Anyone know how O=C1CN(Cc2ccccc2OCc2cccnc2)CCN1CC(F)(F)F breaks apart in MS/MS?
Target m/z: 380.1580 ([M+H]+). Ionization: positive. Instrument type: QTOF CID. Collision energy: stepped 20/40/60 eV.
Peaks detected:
* 92.0499 ; intensité 528 [C6H6N+]
* 154.0656 ; intensité 41 [C11H8N+]
* 167.0735 ; intensité 66
* 170.0968 ; intensité 88 [C12H12N+]
* 183.0683 ; intensité 68 [C12H9NO+]
* 198.0917 ; intensité 999 [C13H12NO+]
* 380.1585 ; intensité 161 [C19H21F3N3O2+]
CCS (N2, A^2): 176.4
